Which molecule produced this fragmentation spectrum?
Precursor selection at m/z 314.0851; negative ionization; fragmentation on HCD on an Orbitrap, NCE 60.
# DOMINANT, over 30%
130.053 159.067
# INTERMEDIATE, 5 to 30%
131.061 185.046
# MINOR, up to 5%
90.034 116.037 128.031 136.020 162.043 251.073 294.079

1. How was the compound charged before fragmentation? [M-H]-
2. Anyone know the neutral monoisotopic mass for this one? 315.0932
3. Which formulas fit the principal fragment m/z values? 185.046 C9H5N4O-; 159.067 C8H7N4-
4. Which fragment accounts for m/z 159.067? C8H7N4-
5. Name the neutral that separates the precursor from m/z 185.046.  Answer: C6H5F2N
6. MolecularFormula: C15H11F2N5O
7. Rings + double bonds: 12
8. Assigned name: N-(2,5-DIFLUOROPHENYL)-2-[3-(PYRIDIN-2-YL)-1H-1,2,4-TRIAZOL-5-YL]ACETAMIDE
9. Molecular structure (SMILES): O=C(Cc1nc(-c2ccccn2)n[nH]1)Nc1cc(F)ccc1F
